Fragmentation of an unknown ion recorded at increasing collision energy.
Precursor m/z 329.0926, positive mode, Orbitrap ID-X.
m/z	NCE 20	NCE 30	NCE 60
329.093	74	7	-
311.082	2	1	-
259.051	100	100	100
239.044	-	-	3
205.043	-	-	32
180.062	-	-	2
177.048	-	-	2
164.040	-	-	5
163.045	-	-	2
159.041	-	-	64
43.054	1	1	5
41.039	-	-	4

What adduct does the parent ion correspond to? [M+H]+. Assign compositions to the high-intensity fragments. 259.051 C11H10F3N2S+; 159.041 C8H6F3+. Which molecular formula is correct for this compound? C15H15F3N2OS. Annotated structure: CC(C)C(=O)Nc1ncc(Cc2cccc(C(F)(F)F)c2)s1.
